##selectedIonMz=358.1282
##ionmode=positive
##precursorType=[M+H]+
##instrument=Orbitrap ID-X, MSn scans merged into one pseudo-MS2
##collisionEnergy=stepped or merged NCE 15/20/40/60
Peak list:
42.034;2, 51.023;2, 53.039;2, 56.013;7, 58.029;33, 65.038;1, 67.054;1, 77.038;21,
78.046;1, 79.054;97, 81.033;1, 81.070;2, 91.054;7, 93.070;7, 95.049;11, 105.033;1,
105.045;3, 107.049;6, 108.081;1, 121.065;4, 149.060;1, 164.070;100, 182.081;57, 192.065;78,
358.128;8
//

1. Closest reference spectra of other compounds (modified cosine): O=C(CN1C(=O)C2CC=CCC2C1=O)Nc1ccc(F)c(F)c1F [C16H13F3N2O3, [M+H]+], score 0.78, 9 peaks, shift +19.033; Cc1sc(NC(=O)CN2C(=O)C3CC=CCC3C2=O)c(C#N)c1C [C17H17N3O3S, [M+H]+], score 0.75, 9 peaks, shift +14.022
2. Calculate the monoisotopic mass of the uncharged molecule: 357.1212
3. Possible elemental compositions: C14H26Cl2FN3S (+0.2 ppm), C19H19NO6 (-0.9 ppm), C12H25ClN3O5P (-3.1 ppm); 37 CHNOPSFCl formulas within 5 ppm
4. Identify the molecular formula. C19H19NO6
5. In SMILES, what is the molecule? COc1ccc(C(=O)COC(=O)CN2C(=O)C3CC=CCC3C2=O)cc1
